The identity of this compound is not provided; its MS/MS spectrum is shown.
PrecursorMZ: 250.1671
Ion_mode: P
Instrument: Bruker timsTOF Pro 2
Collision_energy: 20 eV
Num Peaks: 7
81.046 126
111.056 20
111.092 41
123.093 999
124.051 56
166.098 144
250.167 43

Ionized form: [M+H]+
What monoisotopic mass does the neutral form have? 249.1590
Give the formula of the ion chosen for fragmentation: C12H20N5O+
Q: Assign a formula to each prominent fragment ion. 124.051 C5H6N3O+, 123.093 C7H11N2+, 81.046 C4H5N2+
Which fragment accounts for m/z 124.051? C5H6N3O+
Name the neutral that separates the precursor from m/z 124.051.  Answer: C7H14N2
State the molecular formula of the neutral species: C12H19N5O
Double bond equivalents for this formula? 6
Groups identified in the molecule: aniline nitrogen; pyrazole
Candidate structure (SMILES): C(C)(C)c1noc(NCc2cnn(CCC)c2)n1
